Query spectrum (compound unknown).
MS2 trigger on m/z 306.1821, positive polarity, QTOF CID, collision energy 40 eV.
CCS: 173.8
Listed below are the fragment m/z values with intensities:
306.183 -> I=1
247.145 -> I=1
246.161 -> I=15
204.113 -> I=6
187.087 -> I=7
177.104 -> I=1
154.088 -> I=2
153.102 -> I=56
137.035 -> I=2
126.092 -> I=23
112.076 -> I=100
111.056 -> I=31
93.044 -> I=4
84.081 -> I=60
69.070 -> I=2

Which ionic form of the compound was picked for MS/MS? [M+H]+
Predicted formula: C16H23N3O3
Q: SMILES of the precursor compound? CCCn1cc(NC(=O)C2CCCN(C(C)=O)C2)ccc1=O
